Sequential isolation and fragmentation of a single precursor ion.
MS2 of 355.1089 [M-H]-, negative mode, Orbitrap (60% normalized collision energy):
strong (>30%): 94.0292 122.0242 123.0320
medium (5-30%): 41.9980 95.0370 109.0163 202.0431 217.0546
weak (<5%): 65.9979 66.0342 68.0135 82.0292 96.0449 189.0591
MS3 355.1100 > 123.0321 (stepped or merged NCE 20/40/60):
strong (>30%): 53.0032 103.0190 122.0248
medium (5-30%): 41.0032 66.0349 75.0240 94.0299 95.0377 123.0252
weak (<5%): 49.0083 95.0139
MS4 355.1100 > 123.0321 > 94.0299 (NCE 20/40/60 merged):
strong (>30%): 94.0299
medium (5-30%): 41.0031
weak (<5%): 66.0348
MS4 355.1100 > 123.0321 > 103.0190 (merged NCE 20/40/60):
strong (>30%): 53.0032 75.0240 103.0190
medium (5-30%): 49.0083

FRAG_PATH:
C19H16FN2O4- -(C13H11FNO2)-> C6H5NO2- -(CHO)-> C5H4NO-
FORMULA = C19H17FN2O4
SMILES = Cn1cc(OCc2ccc(F)cc2)c(=O)cc1C(=O)NCc1ccco1
